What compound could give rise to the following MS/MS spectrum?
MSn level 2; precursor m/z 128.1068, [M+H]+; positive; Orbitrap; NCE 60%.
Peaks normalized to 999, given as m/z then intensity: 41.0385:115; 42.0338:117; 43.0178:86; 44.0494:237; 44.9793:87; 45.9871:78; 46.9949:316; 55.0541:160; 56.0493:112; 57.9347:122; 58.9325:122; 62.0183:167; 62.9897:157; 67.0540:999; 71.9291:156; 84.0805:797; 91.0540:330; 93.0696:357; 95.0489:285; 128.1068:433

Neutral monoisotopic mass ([M+H]+): 128.1068 - 1.0073 = 127.0995 Da
No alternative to C7H13NO lies within 5 ppm; its error is -1.5 ppm and RDBE is 2.
Peak-by-peak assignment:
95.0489 C6H7O+, loss of CH7N
93.0696 C7H9+, loss of H5NO
84.0805 C5H10N+, loss of C2H4O; tetrahydropyridinium (piperidine type)
67.0540 C5H7+, loss of C2H7NO
56.0493 C3H6N+, loss of C4H8O
55.0541 C4H7+, loss of C3H7NO
44.0494 C2H6N+, loss of C5H8O
42.0338 C2H4N+, loss of C5H10O
41.0385 C3H5+, loss of C4H9NO
Thus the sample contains Nortropine (C7H13NO), drawn as OC1CC2CCC(C1)N2.
Natural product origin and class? Alkaloids / Ornithine alkaloids
